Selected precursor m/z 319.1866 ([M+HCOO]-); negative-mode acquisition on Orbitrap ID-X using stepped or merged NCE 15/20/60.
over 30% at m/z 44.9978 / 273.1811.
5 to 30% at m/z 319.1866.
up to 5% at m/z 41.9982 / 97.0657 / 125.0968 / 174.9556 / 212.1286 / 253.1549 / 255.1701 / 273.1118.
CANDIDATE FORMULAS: C14H27FN2S (+1.8 ppm), C13H26N2O4 (-3.1 ppm)
FORMULA: C13H26N2O4
FRAGMENTS: 273.1811 C13H25N2O4-, 125.0968 C8H13O-
DIAGNOSTIC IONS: 41.9982 = cyanate
SMILES: O=C(CCCCCCCC(=O)NCCO)NCCO
NAME: Adelmidrol
